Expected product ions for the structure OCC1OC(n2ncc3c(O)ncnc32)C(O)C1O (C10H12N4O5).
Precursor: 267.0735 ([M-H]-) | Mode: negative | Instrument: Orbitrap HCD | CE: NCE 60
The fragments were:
tall (above 30% of base peak) at m/z 135.0313.
medium (5-30%) at m/z 92.0254	147.0314	149.0470.
short (below 5%) at m/z 41.9983	79.0300	107.0251	120.0205	123.0201	177.0421.
